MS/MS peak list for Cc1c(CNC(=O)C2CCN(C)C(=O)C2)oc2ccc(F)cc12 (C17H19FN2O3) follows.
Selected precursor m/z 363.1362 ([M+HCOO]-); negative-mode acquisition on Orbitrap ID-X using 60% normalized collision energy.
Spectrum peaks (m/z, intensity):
+++ (over 30%) at m/z 44.998.
++ (5 to 30%) at m/z 41.998 [CNO-] 121.045 [C8H6F-] 151.056 155.082 [C7H11N2O2-].
+ (up to 5%) at m/z 149.040 178.067.
